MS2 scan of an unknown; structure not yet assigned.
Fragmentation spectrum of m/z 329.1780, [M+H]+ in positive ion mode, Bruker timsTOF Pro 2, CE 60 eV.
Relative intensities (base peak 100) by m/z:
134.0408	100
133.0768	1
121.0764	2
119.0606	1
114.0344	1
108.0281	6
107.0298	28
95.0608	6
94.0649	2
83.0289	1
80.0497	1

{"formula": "C18H21FN4O", "smiles": "COCC1CN(Cc2ccc(F)c(C#N)c2)CC1c1cnn(C)c1"}
